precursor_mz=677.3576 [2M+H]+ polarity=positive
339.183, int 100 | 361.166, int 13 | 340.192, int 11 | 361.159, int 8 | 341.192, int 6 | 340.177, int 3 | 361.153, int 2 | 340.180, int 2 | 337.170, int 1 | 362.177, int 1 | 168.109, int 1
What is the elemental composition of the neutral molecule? C19H22N4O2. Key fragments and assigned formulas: 339.183 C19H23N4O2+. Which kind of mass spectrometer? Bruker timsTOF Pro 2. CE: 20 eV. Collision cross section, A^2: 253.5.
